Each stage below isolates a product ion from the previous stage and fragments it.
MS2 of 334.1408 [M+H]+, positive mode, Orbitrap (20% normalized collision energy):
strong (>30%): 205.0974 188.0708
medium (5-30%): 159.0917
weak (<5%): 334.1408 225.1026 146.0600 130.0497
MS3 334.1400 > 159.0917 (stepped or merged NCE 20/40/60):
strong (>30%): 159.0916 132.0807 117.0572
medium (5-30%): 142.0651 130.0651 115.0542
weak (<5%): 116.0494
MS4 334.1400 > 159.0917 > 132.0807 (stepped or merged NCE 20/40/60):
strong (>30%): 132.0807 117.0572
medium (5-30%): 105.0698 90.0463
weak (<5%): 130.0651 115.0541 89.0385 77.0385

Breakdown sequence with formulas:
C16H20N3O5+ -(C6H9NO5)-> C10H11N2+ -(CHN)-> C9H10N+
{"formula": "C16H19N3O5", "name": "Bestim", "smiles": "NC(CCC(=O)NC(Cc1c[nH]c2ccccc12)C(=O)O)C(=O)O"}
